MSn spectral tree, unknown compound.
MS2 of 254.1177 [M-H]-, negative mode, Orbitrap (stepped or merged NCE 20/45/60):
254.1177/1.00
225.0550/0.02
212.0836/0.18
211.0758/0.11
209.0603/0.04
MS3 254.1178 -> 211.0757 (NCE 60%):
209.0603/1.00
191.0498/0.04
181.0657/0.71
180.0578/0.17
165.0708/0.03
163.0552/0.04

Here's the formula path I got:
C16H16NO2- -(C2H5N)-> C14H11O2-
1. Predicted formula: C16H17NO2
2. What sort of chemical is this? Organoheterocyclic compounds > Benzazepines
3. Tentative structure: c1(O)cc2c(cc1O)CCNCC2c1ccccc1
